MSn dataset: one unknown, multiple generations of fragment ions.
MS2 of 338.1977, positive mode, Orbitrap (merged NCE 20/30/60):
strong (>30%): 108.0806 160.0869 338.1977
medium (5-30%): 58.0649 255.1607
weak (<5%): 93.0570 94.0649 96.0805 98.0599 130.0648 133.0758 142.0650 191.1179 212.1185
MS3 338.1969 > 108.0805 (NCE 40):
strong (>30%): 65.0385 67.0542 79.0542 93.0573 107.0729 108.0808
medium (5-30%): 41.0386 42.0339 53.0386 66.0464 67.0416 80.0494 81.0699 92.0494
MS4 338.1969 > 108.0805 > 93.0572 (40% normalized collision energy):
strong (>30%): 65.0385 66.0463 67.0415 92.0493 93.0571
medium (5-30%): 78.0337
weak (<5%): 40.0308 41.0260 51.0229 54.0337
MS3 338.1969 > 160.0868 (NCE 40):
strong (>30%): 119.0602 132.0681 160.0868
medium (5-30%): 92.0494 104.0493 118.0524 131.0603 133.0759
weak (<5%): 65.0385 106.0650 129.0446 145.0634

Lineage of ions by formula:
C19H24N5O+ -(C12H14N4O)-> C7H10N+ -(CH3)-> C6H7N+
C19H24N5O+ -(C10H14N2O)-> C9H10N3+
{"adduct": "[M+H]+", "formula": "C19H23N5O", "smiles": "Cc1cc(CN2CC3CN(c4nc5ccccc5n4C)CC3C2)no1"}
